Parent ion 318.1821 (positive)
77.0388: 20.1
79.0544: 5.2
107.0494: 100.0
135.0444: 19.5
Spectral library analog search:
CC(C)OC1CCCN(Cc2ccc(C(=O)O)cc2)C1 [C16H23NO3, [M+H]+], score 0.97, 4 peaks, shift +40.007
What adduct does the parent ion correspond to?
[M+H]+
Formulas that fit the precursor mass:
C17H23N3O3 (+2.8 ppm), C14H27ClF3NO (+4.7 ppm), C13H27F3NO2P (+5.3 ppm); 23 CHNOPSFCl formulas within 10 ppm
What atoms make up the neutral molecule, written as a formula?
C17H23N3O3
Diagnostic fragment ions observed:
77.0388 = phenyl
Connectivity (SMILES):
CCCc1nnc(NCc2ccc(C(=O)OC(C)(C)C)cc2)o1
Which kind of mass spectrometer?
Bruker timsTOF Pro 2
Collision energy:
60 eV
Collision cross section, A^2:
187.4
